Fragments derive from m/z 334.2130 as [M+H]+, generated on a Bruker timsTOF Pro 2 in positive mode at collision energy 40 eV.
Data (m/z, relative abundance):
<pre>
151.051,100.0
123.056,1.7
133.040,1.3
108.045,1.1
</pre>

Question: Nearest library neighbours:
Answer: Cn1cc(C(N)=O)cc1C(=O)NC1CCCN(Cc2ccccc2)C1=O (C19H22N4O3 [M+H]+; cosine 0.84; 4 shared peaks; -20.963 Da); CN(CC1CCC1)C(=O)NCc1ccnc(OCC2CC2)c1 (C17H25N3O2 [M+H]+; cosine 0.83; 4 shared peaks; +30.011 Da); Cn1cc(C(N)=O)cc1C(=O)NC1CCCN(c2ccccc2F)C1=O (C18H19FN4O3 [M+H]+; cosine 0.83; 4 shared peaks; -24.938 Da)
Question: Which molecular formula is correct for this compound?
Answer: C18H27N3O3
Question: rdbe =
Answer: 7
Question: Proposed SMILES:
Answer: Cn1cc(C(N)=O)cc1C(=O)N1CCCC1C1CCCCC1(C)O
